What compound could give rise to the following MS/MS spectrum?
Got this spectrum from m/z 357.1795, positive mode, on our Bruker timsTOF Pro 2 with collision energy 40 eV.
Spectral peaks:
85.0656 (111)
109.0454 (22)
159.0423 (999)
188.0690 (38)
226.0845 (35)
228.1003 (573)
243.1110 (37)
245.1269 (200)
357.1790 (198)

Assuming [M+H]+, subtracting the adduct gives 357.1795 - 1.0073 = 356.1722 Da for the neutral.
We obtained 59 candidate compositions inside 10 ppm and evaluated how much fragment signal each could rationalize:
C15H24F4N2O3 -0.2 ppm, 100%
C13H21FN8O3 +0.4 ppm, 100%
C18H23F3N2O2 +3.0 ppm, 100%
While C18H23F3N2O2 and C15H24F4N2O3 explain an equal share of the peaks, the assignment goes to C18H23F3N2O2 (+3.0 ppm, RDBE 7).
Fragments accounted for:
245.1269 C12H16F3N2+, loss of C6H8O2
243.1110 C12H14F3N2+, loss of C6H10O2
228.1003 C12H13F3N+, loss of C6H11NO2
226.0845 C12H11F3N+, loss of C6H13NO2
188.0690 C9H9F3N+, loss of C9H15NO2
159.0423 C8H6F3+, loss of C10H18N2O2
85.0656 C5H9O+, loss of C13H15F3N2O
Here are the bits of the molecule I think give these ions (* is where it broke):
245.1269 *NC1CCN(Cc2ccc(C(F)(F)F)cc2)C1
243.1110 *NC1CCN(Cc2ccc(C(F)(F)F)cc2)C1
228.1003 *C1CCN(Cc2ccc(C(F)(F)F)cc2)C1
226.0845 *C1CCN(Cc2ccc(C(F)(F)F)cc2)C1
Correct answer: O=C(NC1CCN(Cc2ccc(C(F)(F)F)cc2)C1)C1CCOCC1 with formula C18H23F3N2O2
